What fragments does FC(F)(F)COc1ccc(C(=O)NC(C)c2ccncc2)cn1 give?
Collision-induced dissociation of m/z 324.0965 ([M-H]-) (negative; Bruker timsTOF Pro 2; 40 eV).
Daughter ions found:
| m/z | rel. int. | ion |
|---|---|---|
| 176.033 | 100 | C7H5F3NO- |
| 99.007 | 64 | C2H2F3O- |
| 76.020 | 41 |  |
| 78.035 | 32 | C5H4N- |
| 226.064 | 21 | C12H8N3O2- |
| 68.996 | 19 | CF3- |
| 91.031 | 6 |  |
| 132.036 | 5 |  |
| 226.057 | 4 |  |
Collision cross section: 188.7
